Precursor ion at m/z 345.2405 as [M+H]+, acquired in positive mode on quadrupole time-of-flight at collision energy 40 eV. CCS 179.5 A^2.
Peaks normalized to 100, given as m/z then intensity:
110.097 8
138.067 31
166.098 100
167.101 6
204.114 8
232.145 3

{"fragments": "204.114 C11H14N3O+; 166.098 C8H12N3O+; 138.067 C6H8N3O+", "formula": "C18H28N6O", "rdbe": "8", "smiles": "c1cnn(C)c1C1C(CN(C)c2cncc(OCC)n2)CCCN1C"}
